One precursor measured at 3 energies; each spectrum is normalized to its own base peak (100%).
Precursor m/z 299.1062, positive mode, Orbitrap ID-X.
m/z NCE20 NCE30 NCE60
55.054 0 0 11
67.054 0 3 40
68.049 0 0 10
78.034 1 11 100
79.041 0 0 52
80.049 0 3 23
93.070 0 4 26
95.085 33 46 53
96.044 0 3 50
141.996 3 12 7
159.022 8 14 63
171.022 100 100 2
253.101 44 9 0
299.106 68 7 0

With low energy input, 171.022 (C6H7N2O2S+) is the prominent product ion; with high energy input, 78.034 (C5H4N+) is.
Which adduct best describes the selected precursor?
[M+H]+
What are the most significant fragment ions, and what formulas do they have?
253.101 C12H17N2O2S+, 171.022 C6H7N2O2S+, 159.022 C5H7N2O2S+, 141.996 C5H4NO2S+, 95.085 C7H11+, 93.070 C7H9+, 80.049 C5H6N+, 79.041 C5H5N+
Which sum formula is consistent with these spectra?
C13H18N2O4S
Assigned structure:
C(=O)(O)C1CCC(CNS(=O)(=O)c2cccnc2)CC1
What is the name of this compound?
(1r,4r)-4-[(pyridine-3-sulfonamido)methyl]cyclohexane-1-carboxylic acid
